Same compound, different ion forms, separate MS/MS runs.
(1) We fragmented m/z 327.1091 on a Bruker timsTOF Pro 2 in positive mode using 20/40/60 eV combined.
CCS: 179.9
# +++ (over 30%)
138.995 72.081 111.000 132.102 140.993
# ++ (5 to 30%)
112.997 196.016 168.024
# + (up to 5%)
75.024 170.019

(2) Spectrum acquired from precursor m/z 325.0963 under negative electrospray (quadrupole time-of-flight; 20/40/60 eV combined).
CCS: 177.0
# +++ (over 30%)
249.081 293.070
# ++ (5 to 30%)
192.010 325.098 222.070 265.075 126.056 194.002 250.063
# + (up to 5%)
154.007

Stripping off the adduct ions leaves 326.1018 from 327.1091 as [M+H]+; 326.1036 from 325.0963 as [M-H]-.
Question: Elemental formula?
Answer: C15H19ClN2O4
Question: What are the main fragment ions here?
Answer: from the [M+H]+ precursor, 196.016 C9H7ClNO2+; 138.995 C7H4ClO+; 132.102 C6H14NO2+; 111.000 C6H4Cl+; 72.081 C4H10N+
Question: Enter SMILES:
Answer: CCC(C)(NC(=O)CNC(=O)c1cccc(Cl)c1)C(=O)OC
